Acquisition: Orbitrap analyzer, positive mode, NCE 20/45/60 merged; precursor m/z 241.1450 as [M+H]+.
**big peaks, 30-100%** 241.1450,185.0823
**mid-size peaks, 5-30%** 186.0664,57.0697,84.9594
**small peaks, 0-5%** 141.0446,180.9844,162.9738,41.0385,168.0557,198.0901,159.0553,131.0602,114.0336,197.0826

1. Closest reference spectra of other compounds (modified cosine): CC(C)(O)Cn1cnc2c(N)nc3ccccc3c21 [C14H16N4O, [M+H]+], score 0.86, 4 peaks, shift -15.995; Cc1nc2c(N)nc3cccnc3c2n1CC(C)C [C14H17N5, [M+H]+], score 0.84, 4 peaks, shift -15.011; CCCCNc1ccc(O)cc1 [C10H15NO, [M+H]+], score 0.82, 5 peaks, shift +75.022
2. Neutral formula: C14H16N4
3. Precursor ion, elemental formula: C14H17N4+
4. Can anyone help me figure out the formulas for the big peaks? 185.0823 C10H9N4+; 57.0697 C4H9+
5. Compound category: Imidazoquinolines
6. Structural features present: benzene ring; pyridine; imidazole
7. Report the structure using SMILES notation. CC(C)Cn1cnc2c(N)nc3ccccc3c21
8. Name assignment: Imiquimod
